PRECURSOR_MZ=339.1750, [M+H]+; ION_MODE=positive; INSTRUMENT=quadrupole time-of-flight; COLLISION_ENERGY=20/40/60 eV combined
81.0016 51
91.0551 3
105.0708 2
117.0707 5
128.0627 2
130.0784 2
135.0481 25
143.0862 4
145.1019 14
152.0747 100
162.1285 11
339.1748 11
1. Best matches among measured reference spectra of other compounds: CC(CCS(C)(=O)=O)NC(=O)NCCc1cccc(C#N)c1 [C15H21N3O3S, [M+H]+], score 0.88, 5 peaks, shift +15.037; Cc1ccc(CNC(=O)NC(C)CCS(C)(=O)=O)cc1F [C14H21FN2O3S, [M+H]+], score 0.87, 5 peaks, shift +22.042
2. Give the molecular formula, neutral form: C17H26N2O3S
3. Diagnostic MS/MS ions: 91.0551 = benzyl/tropylium
4. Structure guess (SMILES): CC(CCS(C)(=O)=O)NC(=O)NCC1(C)Cc2ccccc2C1
